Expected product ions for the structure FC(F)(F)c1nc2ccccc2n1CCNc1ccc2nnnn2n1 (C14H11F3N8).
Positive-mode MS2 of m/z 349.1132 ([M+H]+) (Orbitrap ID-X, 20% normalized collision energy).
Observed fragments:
55.0292 11
79.0291 17
80.0495 18
81.0448 53
106.0401 4
107.0605 3
108.0557 5
132.0810 4
135.0667 74
163.0730 100
187.0482 9
213.0638 4
223.0984 5
224.1060 46
